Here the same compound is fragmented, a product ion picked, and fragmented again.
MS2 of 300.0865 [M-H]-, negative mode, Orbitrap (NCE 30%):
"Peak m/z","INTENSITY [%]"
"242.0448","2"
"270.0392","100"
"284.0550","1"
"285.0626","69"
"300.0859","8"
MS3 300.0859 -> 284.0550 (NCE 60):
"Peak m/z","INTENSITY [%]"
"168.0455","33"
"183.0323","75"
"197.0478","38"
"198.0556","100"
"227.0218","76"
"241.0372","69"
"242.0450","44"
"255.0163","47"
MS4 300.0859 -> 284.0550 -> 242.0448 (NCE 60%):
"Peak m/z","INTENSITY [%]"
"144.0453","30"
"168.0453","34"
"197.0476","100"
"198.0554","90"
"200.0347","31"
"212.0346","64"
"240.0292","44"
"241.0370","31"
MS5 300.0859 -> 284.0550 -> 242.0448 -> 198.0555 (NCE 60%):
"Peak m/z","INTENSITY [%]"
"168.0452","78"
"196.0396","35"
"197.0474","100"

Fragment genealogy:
C16H14NO5- -(CH4)-> C15H10NO5- -(C2H2O)-> C13H8NO4- -(CO2)-> C12H8NO2-
{"formula": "C16H15NO5", "class": "Organoheterocyclic compounds > Quinolines and derivatives > Benzoquinolines", "name": "1,5-dihydroxy-2,3-dimethoxy-10-methyl-9-acridone", "smiles": "COc1cc2c(c(O)c1OC)c(=O)c1cccc(O)c1n2C", "main_genus": "Glycosmis"}
